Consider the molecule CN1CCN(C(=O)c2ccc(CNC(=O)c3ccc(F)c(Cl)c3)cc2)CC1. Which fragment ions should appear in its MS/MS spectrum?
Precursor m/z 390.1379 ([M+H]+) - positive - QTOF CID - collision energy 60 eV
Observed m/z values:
89.039;0.15 "C7H5+"
128.991;0.19 "C6H3ClF+"
156.002;0.02 "C7H4ClFN+"
156.985;1.00 "C7H3ClFO+"
290.039;0.02 "C15H10ClFNO2+"
